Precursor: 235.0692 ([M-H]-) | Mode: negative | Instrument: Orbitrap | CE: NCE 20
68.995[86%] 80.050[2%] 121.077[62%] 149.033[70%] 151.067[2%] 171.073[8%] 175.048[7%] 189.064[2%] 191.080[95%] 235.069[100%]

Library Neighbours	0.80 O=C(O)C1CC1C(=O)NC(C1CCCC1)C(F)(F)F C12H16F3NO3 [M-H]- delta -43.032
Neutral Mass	236.0773
Formula	C9H11F3N2O2
Smiles	Cc1cn(C(C)(C)C(=O)O)nc1C(F)(F)F
